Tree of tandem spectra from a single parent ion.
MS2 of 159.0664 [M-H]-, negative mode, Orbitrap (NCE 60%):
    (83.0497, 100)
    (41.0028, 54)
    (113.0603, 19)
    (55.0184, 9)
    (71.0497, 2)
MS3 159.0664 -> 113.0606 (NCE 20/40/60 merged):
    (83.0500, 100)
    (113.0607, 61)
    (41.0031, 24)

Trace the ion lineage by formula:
C7H11O4- -(CH2O2)-> C6H9O2-
- So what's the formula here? C7H12O4
- Top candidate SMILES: CC(O)(C(=O)O)C1CCOC1
